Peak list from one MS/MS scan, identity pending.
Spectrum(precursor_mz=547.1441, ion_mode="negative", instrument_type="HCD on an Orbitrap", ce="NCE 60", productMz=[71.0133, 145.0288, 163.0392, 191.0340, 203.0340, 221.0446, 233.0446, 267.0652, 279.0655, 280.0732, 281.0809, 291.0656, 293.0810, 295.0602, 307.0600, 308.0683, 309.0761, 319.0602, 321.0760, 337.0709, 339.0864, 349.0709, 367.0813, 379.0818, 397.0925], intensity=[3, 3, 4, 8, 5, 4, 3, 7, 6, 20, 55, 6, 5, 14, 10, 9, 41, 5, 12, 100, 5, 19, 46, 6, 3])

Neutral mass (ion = [M-H]-): 547.1441 + 1.0073 = 548.1514 Da.
Entry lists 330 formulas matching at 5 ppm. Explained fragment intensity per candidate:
C23H28N6O6S2 +0.4 ppm, 100%
C27H29FO9S -0.5 ppm, 100%
C23H20N10O7 -0.5 ppm, 100%
C26H28O13 -2.9 ppm, 100%
Result: C26H28O13 (-2.9 ppm, RDBE 13). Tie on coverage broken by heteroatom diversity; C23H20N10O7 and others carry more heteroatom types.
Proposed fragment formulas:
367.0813 C20H15O7-, loss of a hexose (C6H12O6)
349.0709 C20H13O6-, loss of C6H14O7
337.0709 C19H13O6-, loss of C7H14O7
309.0761 C18H13O5-, loss of C8H14O8
295.0602 C17H11O5-, loss of C9H16O8
281.0809 C17H13O4-, loss of C9H14O9
280.0732 C17H12O4-, loss of C9H15O9
Assigned: Chrysin 6-C-glucoside 8-C-arabinoside / C26H28O13 / O=c1cc(-c2ccccc2)oc2c(C3OCC(O)C(O)C3O)c(O)c(C3OC(CO)C(O)C(O)C3O)c(O)c12
Based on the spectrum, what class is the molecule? Flavonoid glycosides
